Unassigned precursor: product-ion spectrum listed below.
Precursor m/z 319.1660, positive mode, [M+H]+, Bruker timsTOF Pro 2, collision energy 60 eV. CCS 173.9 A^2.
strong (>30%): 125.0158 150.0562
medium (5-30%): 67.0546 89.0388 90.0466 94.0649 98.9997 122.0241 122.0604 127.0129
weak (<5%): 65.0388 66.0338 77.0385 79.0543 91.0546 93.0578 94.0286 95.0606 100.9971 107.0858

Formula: C17H22N2O4
Smiles: c1(C(=O)N2CC3CCC(C2)C(C(=O)O)C3)coc(C2CCC2)n1
